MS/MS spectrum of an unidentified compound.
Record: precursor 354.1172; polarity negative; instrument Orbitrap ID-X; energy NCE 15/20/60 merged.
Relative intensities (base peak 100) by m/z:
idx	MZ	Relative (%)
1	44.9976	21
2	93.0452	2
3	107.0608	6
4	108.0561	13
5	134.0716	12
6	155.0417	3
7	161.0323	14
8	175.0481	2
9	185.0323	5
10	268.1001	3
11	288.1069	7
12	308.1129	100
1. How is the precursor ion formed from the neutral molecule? [M+HCOO]-
2. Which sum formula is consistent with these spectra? C14H14F3N5
3. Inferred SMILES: Cc1cc(NC2CN(c3cc(C(F)(F)F)ccn3)C2)ncn1
